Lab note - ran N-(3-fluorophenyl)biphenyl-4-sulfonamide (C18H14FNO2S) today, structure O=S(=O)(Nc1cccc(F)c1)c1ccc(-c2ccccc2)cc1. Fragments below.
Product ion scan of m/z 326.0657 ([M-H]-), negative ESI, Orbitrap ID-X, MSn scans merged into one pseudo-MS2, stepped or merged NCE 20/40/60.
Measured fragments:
<masses>88.0192 89.0271 110.0411 169.0657 240.0819 260.0879 262.1035 326.0657</masses>
<heights>0.21 0.29 0.62 0.39 0.29 1.00 0.86 0.79</heights>
